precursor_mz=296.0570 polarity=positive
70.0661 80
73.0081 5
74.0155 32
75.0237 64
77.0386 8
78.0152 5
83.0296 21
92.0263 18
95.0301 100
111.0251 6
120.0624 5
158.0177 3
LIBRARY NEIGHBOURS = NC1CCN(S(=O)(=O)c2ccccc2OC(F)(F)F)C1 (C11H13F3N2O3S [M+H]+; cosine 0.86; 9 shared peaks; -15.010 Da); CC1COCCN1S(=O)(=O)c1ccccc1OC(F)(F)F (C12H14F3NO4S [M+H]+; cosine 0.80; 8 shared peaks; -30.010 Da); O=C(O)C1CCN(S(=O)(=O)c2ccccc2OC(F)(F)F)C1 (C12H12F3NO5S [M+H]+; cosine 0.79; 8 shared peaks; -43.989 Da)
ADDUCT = [M+H]+
CANDIDATE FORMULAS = C6H16ClF2N5S2 (-2.2 ppm), C11H12F3NO3S (+2.5 ppm), C10H10N5O4P (+9.1 ppm); 47 CHNOPSFCl formulas within 10 ppm
FORMULA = C11H12F3NO3S
FRAGMENTS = 77.0386 C6H5+, 74.0155 C6H2+, 70.0661 C4H8N+
DIAGNOSTIC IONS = 77.0386 = phenyl, 70.0661 = pyrrolinium (proline/pyrrolidine immonium)
GROUPS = sulfonamide, benzene ring, pyrrolidine, trifluoromethyl
NAME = 1-[2-(trifluoromethoxy)benzenesulfonyl]pyrrolidine
SMILES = O=S(=O)(c1ccccc1OC(F)(F)F)N1CCCC1
INSTRUMENT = Bruker timsTOF Pro 2
COLLISION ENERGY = 60 eV
CCS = 150.1
